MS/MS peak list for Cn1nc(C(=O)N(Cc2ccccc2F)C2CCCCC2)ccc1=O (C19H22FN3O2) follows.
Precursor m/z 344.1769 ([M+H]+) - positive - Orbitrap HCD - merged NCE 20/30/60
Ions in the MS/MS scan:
intense (over 30%): 109.044 [C7H6F+]
moderate (5 to 30%): 55.054 [C4H7+] / 262.099 [C13H13FN3O2+] / 344.177 [C19H23FN3O2+]
faint (up to 5%): 83.029 / 83.085 [C6H11+]
